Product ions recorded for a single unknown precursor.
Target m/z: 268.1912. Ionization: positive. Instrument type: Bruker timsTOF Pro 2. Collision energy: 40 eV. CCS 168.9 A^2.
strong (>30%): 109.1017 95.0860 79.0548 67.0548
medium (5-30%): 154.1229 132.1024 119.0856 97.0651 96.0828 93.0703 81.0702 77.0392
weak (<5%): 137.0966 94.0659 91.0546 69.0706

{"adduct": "[M+H]+", "formula": "C15H25NO3", "groups": "amide, alcohol", "name": "2-{bicyclo[2.2.1]heptan-2-yl}-N-[3,3-bis(hydroxymethyl)cyclobutyl]acetamide", "smiles": "O=C(CC1CC2CCC1C2)NC1CC(CO)(CO)C1"}
